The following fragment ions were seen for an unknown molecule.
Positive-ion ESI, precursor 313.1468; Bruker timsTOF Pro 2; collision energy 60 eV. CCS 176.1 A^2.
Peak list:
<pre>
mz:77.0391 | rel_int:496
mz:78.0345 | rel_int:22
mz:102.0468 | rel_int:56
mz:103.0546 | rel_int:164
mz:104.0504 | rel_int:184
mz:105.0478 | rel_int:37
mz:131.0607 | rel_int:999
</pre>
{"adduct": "[M+H]+", "formula": "C17H17FN4O", "groups": "amide, tertiary amine, benzene ring, pyrazole, aryl fluoride", "smiles": "CN(CC(=O)Nc1cccc(F)c1)Cc1ccc2cn[nH]c2c1"}
